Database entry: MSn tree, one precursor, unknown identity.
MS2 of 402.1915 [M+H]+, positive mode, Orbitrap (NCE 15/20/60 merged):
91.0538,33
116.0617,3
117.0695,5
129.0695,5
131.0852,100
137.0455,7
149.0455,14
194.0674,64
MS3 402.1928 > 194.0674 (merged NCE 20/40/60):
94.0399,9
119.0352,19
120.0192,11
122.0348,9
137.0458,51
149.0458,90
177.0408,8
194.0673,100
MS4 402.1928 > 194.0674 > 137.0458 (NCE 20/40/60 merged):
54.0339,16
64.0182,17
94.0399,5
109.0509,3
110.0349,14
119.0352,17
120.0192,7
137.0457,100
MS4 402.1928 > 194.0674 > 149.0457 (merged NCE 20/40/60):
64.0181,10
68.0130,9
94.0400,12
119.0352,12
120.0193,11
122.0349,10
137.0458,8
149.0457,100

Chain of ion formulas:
C23H24N5O2+ -(C16H16)-> C7H8N5O2+ -(C2H3NO)-> C5H5N4O+
C23H24N5O2+ -(C16H16)-> C7H8N5O2+ -(CH3NO)-> C6H5N4O+
{"formula": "C23H23N5O2", "smiles": "O=C(Cn1ncc2c(=O)[nH]cnc21)NC(CCCc1ccccc1)c1ccccc1"}
